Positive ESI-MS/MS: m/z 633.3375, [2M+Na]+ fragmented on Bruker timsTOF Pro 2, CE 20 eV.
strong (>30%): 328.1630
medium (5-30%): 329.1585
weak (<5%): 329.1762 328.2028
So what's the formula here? C16H23N3O3. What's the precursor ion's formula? C32H46N6NaO6+. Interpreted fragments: 328.1630 C16H23N3NaO3+.
